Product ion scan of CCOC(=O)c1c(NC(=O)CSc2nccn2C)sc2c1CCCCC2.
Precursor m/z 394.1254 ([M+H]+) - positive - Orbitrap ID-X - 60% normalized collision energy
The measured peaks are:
| m/z | rel. int. | ion |
|---|---|---|
| 234.0586 | 6 | C12H12NO2S+ |
| 224.0741 | 17 | C11H14NO2S+ |
| 206.0636 | 100 | C11H12NOS+ |
| 155.0273 | 26 | C6H7N2OS+ |
| 127.0324 | 22 | C5H7N2S+ |
| 115.0324 | 10 | C4H7N2S+ |
| 114.0245 | 11 | C4H6N2S+ |
| 83.0603 | 17 | C4H7N2+ |
